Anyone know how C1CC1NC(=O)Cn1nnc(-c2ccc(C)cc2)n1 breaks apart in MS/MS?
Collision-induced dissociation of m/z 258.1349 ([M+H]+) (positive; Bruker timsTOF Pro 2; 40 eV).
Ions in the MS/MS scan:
strong (>30%): 118.066
medium (5-30%): 98.062 91.056 70.065
weak (<5%): 116.050
